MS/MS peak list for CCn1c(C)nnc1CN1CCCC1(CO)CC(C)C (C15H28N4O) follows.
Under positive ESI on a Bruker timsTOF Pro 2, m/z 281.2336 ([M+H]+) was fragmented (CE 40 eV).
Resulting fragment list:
STRONG (> 30 %)	114.0919
MEDIUM (5–30 %)	112.0874 / 152.1438 / 170.1545
WEAK (≤ 5 %)	70.0659 / 81.0706 / 84.0564 / 96.0816
CCS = 169.9
